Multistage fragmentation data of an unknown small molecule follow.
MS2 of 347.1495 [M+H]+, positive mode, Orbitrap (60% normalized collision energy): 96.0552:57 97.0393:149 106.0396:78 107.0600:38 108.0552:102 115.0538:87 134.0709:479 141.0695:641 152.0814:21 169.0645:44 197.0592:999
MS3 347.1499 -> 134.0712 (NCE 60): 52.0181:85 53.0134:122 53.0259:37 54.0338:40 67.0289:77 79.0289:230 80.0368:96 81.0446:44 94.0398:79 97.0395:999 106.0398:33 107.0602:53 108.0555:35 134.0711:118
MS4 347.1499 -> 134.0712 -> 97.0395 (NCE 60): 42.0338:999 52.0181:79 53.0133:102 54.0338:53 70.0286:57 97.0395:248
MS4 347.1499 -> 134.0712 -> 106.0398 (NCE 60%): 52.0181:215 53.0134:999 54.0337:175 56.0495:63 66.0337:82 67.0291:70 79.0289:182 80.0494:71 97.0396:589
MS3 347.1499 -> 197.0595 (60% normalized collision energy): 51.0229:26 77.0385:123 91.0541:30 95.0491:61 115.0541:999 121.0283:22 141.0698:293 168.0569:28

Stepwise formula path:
C20H19N4O2+ -(C13H11NO2)-> C7H8N3+ -(C2H4)-> C5H4N3+
C20H19N4O2+ -(C7H10N4)-> C13H9O2+
{"formula": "C20H18N4O2", "smiles": "O=C(c1ccc(Oc2ccccc2)cc1)N1CC(Nc2ncccn2)C1"}
